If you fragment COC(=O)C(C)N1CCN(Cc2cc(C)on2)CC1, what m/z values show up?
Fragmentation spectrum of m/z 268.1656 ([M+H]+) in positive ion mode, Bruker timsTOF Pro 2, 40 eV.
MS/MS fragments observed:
|MZ|Abund|label|
|---:|---:|---:|
|98.0839|100|C5H10N2+|
|125.1078|16|C7H13N2+|
|112.0998|11|C6H12N2+|
|97.0760|10|C5H9N2+|
|83.0603|8|C4H7N2+|
|185.1283|5|C9H17N2O2+|
|82.0651|3|C5H8N+|
|70.0652|3|C4H8N+|
|111.0915|3|C6H11N2+|
|157.1339|2|C8H17N2O+|
